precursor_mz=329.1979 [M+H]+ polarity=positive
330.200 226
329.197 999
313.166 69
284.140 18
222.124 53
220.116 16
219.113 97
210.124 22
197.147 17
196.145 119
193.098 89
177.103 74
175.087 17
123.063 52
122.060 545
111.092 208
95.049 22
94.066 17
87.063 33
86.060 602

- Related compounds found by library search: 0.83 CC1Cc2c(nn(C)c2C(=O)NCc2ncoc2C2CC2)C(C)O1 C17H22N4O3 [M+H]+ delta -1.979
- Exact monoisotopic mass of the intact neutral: 328.1899
- What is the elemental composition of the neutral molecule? C18H24N4O2
- Assign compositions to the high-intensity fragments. 122.060 C7H8NO+; 111.092 C6H11N2+; 86.060 C4H8NO+
- Deduced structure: Cc1cccc(NC(=O)N2CCOCC2c2c(C)nn(C)c2C)c1
- Instrument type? Bruker timsTOF Pro 2
- Energy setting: 20 eV
- CCS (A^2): 185.3
